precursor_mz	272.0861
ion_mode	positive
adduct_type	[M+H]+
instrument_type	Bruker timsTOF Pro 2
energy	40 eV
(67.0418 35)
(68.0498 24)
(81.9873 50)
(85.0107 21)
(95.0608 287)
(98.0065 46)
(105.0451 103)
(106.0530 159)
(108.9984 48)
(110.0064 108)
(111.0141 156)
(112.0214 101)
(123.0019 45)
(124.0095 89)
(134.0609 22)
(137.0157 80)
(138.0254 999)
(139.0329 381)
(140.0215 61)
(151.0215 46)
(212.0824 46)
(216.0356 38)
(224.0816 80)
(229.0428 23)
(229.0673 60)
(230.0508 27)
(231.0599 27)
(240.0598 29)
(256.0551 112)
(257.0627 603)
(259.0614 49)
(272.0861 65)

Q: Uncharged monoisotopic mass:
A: 271.0779
Q: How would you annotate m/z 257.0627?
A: C13H11N3OS+
Q: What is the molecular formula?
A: C14H13N3OS
Q: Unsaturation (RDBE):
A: 10
Q: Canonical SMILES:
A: COc1ccccc1-c1nc(-c2cnn(C)c2)cs1
